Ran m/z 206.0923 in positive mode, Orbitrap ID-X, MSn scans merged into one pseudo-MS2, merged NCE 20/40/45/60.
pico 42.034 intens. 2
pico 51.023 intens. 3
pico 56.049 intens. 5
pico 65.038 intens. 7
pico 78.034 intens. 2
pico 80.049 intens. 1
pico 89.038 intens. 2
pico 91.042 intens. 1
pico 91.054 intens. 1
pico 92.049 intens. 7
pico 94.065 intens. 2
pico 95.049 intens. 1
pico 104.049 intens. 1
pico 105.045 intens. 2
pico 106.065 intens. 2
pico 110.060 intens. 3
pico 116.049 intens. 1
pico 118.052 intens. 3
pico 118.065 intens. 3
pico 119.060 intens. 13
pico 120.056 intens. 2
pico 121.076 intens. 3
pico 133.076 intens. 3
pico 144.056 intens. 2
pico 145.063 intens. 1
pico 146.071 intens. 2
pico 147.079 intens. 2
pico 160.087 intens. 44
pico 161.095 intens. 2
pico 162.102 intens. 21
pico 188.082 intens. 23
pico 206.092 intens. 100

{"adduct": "[M+H]+", "neutral_mass": "205.0851", "formula": "C10H11N3O2", "precursor_ion": "C10H12N3O2+", "smiles": "Cn1nc(C)c2cc(C(=O)O)c(C)nc21"}
